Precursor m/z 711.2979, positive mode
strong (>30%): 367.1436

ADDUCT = [2M+Na]+
FORMULA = C19H21FN2O3
PRECURSOR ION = C38H42F2N4NaO6+
INSTRUMENT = Bruker timsTOF Pro 2
COLLISION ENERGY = 20/40/60 eV combined
CCS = 266.0
